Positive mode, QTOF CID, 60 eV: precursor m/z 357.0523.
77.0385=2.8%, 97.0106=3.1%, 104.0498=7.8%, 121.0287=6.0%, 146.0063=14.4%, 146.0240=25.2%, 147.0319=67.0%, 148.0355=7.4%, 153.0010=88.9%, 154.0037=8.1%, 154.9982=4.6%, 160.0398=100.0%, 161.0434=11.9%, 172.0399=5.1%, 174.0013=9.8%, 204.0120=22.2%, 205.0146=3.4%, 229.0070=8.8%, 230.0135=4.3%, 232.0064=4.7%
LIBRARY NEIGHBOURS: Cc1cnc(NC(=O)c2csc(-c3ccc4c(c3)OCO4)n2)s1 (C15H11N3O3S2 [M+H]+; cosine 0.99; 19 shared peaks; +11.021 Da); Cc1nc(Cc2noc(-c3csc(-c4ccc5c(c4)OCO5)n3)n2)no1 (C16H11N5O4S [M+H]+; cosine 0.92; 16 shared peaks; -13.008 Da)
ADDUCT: [M+H]+
FORMULA: C15H11F3N2O3S
DIAGNOSTIC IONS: 77.0385 = phenyl
RDBE: 10
GROUPS: amide, benzene ring, thiazole, trifluoromethyl
SMILES: N(C(=O)c1csc(-c2ccc3c(c2)OCO3)n1)C1CC1C(F)(F)F
